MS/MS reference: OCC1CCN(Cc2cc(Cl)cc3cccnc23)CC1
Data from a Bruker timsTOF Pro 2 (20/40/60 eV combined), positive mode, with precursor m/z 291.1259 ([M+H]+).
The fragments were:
114.0470 | 33; 140.0501 | 54 = C10H6N+; 141.0580 | 488 = C10H7N+; 176.0273 | 945 = C10H7ClN+; 291.1276 | 1000 = C16H20ClN2O+
Collision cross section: 165.1
